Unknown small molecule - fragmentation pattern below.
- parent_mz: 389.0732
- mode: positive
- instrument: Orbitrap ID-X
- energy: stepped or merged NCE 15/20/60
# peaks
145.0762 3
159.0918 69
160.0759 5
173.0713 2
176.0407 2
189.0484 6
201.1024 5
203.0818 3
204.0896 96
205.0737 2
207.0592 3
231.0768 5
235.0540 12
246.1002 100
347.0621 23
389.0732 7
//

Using [M+H]+, the arithmetic 389.0732 - 1.0073 gives 388.0659 Da for M.
Taking C19H17ClN2O3S from the 111 candidates at 5 ppm (+2.8 ppm error, RDBE 12).
With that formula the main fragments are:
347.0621 C17H16ClN2O2S+, loss of ketene (C2H2O)
246.1002 C13H14N2O3+, loss of C6H4ClS
231.0768 C12H11N2O3+, loss of C7H7ClS
204.0896 C11H12N2O2+, loss of C8H6ClOS
201.1024 C12H13N2O+, loss of C7H5ClO2S
189.0484 C10H9N2S+, loss of C9H9ClO3
159.0918 C10H11N2+, loss of C9H7ClO3S
Compound: CC(=O)Nc1cccc2c1c(Sc1ccc(Cl)cc1)c(C)n2CC(=O)O; Formula: C19H17ClN2O3S
